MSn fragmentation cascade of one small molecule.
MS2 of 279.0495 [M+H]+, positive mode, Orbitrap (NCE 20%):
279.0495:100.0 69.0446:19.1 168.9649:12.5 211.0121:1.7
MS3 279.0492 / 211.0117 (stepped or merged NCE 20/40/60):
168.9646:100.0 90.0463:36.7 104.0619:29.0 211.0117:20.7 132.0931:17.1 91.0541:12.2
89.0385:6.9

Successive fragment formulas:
C13H16BrN2+, minus C3H4N2 gives C10H12Br+
Question: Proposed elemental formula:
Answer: C13H15BrN2
Question: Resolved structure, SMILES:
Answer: c1cc(Br)ccc1CCCCn1ccnc1
Question: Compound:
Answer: Heme Oxygenase-1-IN-1
